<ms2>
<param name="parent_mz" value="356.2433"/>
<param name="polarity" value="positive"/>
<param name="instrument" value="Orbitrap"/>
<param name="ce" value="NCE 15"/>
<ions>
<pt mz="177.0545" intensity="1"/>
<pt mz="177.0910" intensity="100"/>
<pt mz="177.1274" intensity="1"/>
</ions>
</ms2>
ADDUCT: [M+NH4]+
NEUTRAL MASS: 338.2093
CANDIDATE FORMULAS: C19H30O5 (+0.4 ppm), C16H31FO6 (-2.9 ppm), C14H31ClN4O3 (+3.0 ppm), C13H31N4O4P (+3.5 ppm), C20H31FOS (+4.5 ppm); 13 CHNOPSFCl formulas within 5 ppm
FORMULA: C19H30O5
FRAGMENTS: 177.0910 C11H13O2+
CLASS: Benzodioxoles
GROUPS: benzene ring
SMILES: CCCCOCCOCCOCc1cc2c(cc1CCC)OCO2
NAME: Piperonyl butoxide
